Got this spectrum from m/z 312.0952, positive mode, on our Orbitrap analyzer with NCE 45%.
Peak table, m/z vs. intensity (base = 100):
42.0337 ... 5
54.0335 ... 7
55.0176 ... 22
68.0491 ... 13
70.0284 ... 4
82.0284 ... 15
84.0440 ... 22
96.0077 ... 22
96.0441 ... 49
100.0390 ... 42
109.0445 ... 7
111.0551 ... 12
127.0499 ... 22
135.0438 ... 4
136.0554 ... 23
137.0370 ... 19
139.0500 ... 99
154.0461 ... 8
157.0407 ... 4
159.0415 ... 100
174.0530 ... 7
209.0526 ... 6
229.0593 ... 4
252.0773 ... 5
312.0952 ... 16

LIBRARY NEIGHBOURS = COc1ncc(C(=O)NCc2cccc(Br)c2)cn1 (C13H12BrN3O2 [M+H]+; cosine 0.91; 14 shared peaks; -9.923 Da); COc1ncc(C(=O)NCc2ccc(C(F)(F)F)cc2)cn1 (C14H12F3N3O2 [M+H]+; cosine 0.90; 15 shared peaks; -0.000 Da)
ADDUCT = [M+H]+
CANDIDATE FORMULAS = C14H12F3N3O2 (-0.8 ppm), C12H17N5OS2 (+1.5 ppm), C9H13ClF3N7 (+2.0 ppm); 26 CHNOPSFCl formulas within 5 ppm
FORMULA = C14H12F3N3O2
SMILES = COc1ncc(C(=O)NCc2ccccc2C(F)(F)F)cn1
NAME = 2-METHOXY-N-{[2-(TRIFLUOROMETHYL)PHENYL]METHYL}PYRIMIDINE-5-CARBOXAMIDE
